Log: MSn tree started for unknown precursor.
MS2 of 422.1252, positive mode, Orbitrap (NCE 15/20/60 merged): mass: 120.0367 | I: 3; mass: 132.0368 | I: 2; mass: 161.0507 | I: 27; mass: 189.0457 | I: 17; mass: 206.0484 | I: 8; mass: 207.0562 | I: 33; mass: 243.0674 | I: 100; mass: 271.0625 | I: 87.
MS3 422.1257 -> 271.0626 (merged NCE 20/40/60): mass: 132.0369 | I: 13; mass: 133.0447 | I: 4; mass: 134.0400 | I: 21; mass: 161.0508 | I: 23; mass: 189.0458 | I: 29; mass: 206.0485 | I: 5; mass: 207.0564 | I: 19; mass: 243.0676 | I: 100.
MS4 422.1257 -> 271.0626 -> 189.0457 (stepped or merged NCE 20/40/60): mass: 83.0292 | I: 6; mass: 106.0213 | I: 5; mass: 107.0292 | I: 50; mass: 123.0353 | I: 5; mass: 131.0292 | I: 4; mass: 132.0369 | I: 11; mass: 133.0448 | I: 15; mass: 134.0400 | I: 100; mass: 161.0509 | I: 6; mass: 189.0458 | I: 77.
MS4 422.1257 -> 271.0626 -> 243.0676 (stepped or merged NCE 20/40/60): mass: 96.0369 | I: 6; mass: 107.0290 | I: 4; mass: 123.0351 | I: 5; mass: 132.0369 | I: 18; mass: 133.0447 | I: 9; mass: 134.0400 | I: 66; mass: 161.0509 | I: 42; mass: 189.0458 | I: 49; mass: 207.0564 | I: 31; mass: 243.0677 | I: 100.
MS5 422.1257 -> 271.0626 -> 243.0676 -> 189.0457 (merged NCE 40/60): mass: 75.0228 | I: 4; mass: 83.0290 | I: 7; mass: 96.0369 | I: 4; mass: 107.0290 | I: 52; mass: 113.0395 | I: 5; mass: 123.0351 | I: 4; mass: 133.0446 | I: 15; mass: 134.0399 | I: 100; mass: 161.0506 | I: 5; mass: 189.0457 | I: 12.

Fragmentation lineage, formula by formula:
C21H17FN5O4+ -(C8H9NO2)-> C13H8FN4O2+ -(CO)-> C12H8FN4O+ -(C2H2N2)-> C10H6FN2O+
{"adduct": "[M+H]+", "formula": "C21H16FN5O4", "smiles": "c1(-c2ccc(F)cc2)cc2c(=O)n(CC(=O)Nc3ccc4c(c3)OCCO4)ncn2n1"}
